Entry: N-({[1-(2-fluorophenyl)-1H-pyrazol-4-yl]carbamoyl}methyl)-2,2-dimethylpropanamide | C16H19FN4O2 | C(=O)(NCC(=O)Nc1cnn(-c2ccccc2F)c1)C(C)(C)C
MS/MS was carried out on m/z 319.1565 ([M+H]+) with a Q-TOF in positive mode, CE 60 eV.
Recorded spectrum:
    95.030 / 24
    122.041 / 49
    124.057 / 100
    131.061 / 21
    134.041 / 31
    151.068 / 27
    158.072 / 16
    178.078 / 14
Collision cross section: 182.2
